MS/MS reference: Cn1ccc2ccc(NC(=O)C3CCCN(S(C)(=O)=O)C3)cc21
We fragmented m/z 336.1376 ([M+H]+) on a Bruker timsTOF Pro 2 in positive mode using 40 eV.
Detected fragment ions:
**tall, > 30 %** 162.059 [C6H12NO2S+] / 84.081 [C5H10N+] / 147.092 [C9H11N2+]
**medium, 5–30 %** 108.012 [C2H6NO2S+] / 146.085 [C9H10N2+] / 83.073 [C5H9N+] / 132.069 [C8H8N2+] / 164.055
**short, ≤ 5 %** 82.065 [C5H8N+] / 158.085 [C10H10N2+] / 159.091 [C10H11N2+] / 145.077 [C9H9N2+]
CCS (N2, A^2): 176.1
